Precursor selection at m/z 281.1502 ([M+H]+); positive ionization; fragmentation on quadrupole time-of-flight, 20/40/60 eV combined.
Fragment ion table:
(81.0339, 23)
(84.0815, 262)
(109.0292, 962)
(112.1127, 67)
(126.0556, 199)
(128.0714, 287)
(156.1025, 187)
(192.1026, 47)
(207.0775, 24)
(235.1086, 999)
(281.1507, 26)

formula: C14H20N2O4
groups: amide, carbamate, piperidine, furan
smiles: c1coc(C(=O)NC2CCN(C(=O)OCC)CC2)c1C
